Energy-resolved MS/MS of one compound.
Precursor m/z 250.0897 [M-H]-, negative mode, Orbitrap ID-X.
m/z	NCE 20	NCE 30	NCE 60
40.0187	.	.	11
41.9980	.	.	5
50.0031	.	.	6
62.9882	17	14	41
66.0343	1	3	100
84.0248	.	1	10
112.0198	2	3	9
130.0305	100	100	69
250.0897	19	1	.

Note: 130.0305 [C5H5FNO2-] is the top peak at low CE, replaced by 66.0343 [C4H4N-] once the energy is high.
fragments	130.0305 C5H5FNO2-; 84.0248 C4H3FN-; 66.0343 C4H4N-; 40.0187 C2H2N-
formula	C10H15F2NO4
smiles	CC(C)(C)OC(=O)N1CC(C(=O)O)(C(F)F)C1
